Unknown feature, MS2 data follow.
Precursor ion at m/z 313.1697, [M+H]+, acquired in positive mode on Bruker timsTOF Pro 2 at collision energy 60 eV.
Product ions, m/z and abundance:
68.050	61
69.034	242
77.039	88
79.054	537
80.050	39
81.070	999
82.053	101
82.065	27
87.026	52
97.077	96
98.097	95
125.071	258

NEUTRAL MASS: 312.1620
PRECURSOR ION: C14H25N4O2S+
FRAGMENTS: 125.071 C6H9N2O+, 81.070 C6H9+, 79.054 C6H7+
FORMULA: C14H24N4O2S
RDBE: 5
GROUPS: urea; thioether
SMILES: CSC1CCCCC1NC(=O)NCCCc1nc(C)no1
